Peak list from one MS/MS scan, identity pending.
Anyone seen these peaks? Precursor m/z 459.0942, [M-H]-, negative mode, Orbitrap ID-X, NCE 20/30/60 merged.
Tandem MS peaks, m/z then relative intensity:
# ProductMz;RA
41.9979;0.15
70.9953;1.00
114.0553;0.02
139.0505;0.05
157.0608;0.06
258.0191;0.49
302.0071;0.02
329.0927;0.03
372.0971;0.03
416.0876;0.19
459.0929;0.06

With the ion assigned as [M-H]-, the free molecule has mass 459.0942 + 1.0073 = 460.1015.
Q: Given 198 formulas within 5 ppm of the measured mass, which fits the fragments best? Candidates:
C13H14F2N10O7 0.0 ppm, 100%
C11H16F4N10O4S +0.4 ppm, 100%
C21H18F2N4O4S -0.4 ppm, 100%
C15H20N6O9S +0.5 ppm, 100%
C18H19F3N4O5S -2.9 ppm, 100%
C18H19F3N4O5S or C13H14F2N10O7? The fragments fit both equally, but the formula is C18H19F3N4O5S (-2.9 ppm, RDBE 10).
Candidate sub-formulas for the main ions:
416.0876 C17H17F3N3O4S-, loss of isocyanic acid (CHNO)
139.0505 C6H7N2O2-, loss of C12H11F3N2O3S
41.9979 CNO-, loss of C17H18F3N3O4S; cyanate
Candidate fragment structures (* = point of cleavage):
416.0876 *NCCCC(NC(=O)c1sc(-c2ccc(OC(F)(F)F)cc2)nc1C)C(=O)O
139.0505 *C(=O)C(*)CCCNC(N)=O
Taken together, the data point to Cc1nc(-c2ccc(OC(F)(F)F)cc2)sc1C(=O)NC(CCCNC(N)=O)C(=O)O (C18H19F3N4O5S).
Because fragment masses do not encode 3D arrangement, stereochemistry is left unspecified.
